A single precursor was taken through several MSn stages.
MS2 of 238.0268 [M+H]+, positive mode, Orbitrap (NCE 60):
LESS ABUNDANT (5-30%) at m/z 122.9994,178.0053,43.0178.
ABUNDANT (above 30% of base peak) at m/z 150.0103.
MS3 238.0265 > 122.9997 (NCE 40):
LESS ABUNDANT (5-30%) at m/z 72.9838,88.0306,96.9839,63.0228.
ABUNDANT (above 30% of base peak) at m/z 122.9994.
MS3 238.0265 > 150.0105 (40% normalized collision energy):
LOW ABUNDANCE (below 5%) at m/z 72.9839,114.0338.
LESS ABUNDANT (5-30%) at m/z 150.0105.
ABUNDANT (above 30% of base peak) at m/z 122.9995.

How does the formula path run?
C11H9ClNO3+ -(C3H4O3)-> C8H5ClN+
formula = C11H8ClNO3
smiles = Clc1ccc(-c2nc(C(=O)O)c(C)o2)cc1
